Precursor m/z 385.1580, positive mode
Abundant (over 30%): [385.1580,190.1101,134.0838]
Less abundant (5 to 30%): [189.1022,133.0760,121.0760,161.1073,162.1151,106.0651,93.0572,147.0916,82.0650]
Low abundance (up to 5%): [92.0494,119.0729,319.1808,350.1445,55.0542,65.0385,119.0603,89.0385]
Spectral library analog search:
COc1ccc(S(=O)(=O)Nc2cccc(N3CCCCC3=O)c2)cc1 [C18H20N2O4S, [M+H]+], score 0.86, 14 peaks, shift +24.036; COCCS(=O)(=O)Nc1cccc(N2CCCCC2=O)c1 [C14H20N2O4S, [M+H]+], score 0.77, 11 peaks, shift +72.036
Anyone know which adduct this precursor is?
[M+H]+
Suggest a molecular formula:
C21H24N2O3S
Key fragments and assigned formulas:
190.1101 C11H14N2O+, 189.1022 C11H13N2O+, 134.0838 C8H10N2+, 133.0760 C8H9N2+, 121.0760 C7H9N2+
Substructures:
lactam; aniline nitrogen; sulfonamide; benzene ring
Structure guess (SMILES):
O=C1CCCCN1c1cccc(NS(=O)(=O)c2ccc3c(c2)CCCC3)c1
MS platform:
Orbitrap ID-X, MSn scans merged into one pseudo-MS2
Which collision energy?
NCE 20/40/45/60 merged
